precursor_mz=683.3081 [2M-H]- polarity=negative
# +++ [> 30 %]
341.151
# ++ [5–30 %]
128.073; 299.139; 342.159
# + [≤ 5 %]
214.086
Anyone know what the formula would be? C19H22N2O4. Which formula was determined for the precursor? C38H43N4O8-. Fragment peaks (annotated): 341.151 C19H21N2O4-; 299.139 C17H19N2O3-; 128.073 C6H10NO2-. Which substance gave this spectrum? 1-[2-(2-acetyl-1,2-dihydroisoquinolin-1-yl)acetamido]cyclopentane-1-carboxylic acid. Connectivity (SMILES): CC(=O)N1C=Cc2ccccc2C1CC(=O)NC1(C(=O)O)CCCC1. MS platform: Bruker timsTOF Pro 2. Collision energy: 40 eV. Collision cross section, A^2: 258.2.
